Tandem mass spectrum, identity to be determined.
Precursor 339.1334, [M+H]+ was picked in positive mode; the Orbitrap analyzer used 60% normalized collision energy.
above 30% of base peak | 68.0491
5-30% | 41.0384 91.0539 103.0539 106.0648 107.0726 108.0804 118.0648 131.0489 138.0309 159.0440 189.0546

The [M+H]+ assignment implies a neutral mass of 339.1334 - 1.0073 = 338.1261 Da.
Against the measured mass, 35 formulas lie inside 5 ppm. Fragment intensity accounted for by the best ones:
C14H19ClN6O2 +1.0 ppm, 100%
C13H19N6O3P +1.5 ppm, 100%
C19H18N2O4 -1.6 ppm, 100%
C12H15FN8O3 +3.0 ppm, 100%
Equal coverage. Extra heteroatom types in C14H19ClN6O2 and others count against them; C19H18N2O4 stands (-1.6 ppm, RDBE 12).
Fragment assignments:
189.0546 C11H9O3+, loss of C8H10N2O
159.0440 C10H7O2+, loss of C9H12N2O2
131.0489 C9H7O+, loss of C10H12N2O3
108.0804 C7H10N+, loss of C12H9NO4
107.0726 C7H9N+, loss of C12H10NO4
106.0648 C7H8N+, loss of C12H11NO4
103.0539 C8H7+, loss of C11H12N2O4
91.0539 C7H7+, loss of C12H12N2O4
68.0491 C4H6N+, loss of C15H13NO4
Parts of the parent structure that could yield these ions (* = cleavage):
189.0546 *CC#CCOc1ccc2c(c1)OCO2
108.0804 *Nc1ccccc1C
107.0726 *Nc1ccccc1C
106.0648 *Nc1ccccc1C
Annotation: Cc1ccccc1NC(=O)NCC#CCOc1ccc2c(c1)OCO2, C19H18N2O4
